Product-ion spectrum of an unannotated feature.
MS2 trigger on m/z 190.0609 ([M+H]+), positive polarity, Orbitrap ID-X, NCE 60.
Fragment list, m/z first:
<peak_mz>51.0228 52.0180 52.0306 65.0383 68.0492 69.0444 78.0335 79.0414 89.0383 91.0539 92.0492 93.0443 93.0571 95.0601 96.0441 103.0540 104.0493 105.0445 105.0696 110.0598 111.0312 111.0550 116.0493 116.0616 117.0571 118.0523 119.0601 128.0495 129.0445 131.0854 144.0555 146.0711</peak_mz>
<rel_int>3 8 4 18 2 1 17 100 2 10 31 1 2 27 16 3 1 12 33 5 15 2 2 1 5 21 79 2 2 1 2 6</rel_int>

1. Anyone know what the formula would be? C9H7N3O2
2. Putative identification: 1-(pyridin-4-yl)-1H-pyrazole-3-carboxylic acid
3. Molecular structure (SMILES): C(=O)(O)c1ccn(-c2ccncc2)n1
